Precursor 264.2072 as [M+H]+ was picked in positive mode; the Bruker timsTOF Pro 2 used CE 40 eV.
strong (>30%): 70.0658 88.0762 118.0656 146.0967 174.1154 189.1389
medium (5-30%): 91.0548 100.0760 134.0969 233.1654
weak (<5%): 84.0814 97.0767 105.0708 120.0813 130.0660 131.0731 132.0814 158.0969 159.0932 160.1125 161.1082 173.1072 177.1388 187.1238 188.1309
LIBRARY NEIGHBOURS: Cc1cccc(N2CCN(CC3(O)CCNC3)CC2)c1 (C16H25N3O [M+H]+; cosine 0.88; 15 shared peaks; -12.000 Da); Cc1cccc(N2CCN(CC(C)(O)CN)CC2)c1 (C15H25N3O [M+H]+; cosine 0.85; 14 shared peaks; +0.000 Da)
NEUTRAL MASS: 263.1998
CANDIDATE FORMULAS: C15H25N3O (+0.6 ppm), C12H26FN3O2 (-3.7 ppm), C13H30NO2P (-5.7 ppm); 5 CHNOPSFCl formulas within 10 ppm
FORMULA: C15H25N3O
PRECURSOR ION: C15H26N3O+
SMILES: CNCC(O)CN1CCN(c2cccc(C)c2)CC1
